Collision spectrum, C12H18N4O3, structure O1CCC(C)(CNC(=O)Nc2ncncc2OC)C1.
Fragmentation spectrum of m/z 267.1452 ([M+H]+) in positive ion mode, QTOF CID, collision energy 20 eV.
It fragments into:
**large [above 30% of base peak]** 116.1077 [C6H14NO+]; 126.0667 [C5H8N3O+]; 152.0461 [C6H6N3O2+]
**medium [5-30%]** 267.1469 [C12H19N4O3+]
Collision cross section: 212.4
